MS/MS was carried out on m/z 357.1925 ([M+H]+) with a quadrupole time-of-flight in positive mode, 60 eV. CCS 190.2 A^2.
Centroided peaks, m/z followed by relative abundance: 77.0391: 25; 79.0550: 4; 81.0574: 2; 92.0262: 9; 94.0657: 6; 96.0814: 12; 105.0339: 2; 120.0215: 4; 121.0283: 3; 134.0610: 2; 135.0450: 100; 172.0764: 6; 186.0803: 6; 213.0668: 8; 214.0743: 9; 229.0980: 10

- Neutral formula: C19H24N4O3
- What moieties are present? amide, methoxy, tertiary amine, benzene ring, piperidine
- Give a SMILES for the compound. C=CCNC(=O)CN1CCC(c2noc(-c3ccccc3OC)n2)CC1
- Name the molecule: 2-{4-[5-(2-methoxyphenyl)-1,2,4-oxadiazol-3-yl]piperidin-1-yl}-N-(prop-2-en-1-yl)acetamide
